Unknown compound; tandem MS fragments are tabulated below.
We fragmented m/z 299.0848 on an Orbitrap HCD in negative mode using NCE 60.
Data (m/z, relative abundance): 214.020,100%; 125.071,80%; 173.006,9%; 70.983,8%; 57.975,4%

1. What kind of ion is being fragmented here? [M-H]-
2. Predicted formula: C16H16N2O2S
3. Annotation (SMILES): CC(C)(C)C(=O)Nc1nc(-c2cc3ccccc3o2)cs1
